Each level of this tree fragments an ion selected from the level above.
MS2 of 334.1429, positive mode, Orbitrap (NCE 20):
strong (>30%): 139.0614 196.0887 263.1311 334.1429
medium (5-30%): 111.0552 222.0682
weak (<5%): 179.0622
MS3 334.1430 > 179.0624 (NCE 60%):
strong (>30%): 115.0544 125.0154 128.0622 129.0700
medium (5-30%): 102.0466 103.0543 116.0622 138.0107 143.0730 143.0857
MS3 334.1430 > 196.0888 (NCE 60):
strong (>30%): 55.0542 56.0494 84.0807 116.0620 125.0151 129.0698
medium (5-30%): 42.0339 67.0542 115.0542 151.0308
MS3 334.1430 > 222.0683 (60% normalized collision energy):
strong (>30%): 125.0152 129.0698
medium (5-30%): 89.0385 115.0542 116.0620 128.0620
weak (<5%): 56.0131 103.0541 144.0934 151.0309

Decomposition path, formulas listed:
C16H21ClN5O+ -(C5H9N5O)-> C11H12Cl+
C16H21ClN5O+ -(C5H6N4O)-> C11H15ClN+
C16H21ClN5O+ -(C4H8N4)-> C12H13ClNO+
Note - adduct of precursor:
[M+H]+
Give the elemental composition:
C16H20ClN5O
Proposed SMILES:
c1cc(Cl)ccc1C1CCN(C(=O)Nc2nnn(C)c2C)CC1
